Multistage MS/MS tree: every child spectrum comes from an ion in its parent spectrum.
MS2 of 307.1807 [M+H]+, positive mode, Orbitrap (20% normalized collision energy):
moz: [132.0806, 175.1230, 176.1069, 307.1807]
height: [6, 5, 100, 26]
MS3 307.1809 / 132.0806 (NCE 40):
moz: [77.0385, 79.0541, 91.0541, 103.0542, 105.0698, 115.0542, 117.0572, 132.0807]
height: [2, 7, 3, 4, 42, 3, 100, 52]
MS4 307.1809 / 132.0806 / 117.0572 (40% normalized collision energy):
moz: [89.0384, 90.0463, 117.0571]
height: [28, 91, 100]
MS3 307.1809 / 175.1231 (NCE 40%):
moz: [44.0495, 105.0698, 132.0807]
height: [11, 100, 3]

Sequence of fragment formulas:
C20H23N2O+, minus C11H13NO gives C9H10N+, minus CH3 gives C8H7N+
C20H23N2O+, minus C9H8O gives C11H15N2+
Formula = C20H22N2O
Smiles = Cc1cccc(CC(=O)NCCn2c(C)cc3ccccc32)c1
